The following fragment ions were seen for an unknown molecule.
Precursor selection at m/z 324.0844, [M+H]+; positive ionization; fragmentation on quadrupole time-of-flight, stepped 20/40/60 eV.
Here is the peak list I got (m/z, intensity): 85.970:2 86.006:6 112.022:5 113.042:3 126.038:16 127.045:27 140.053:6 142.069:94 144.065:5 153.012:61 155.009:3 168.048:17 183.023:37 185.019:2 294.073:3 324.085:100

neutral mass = 323.0762
precursor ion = C14H18N3O2S2+
formula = C14H17N3O2S2
rdbe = 8
smiles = CC(C)(C)c1ncsc1C(=O)Nc1nc2c(s1)COCC2
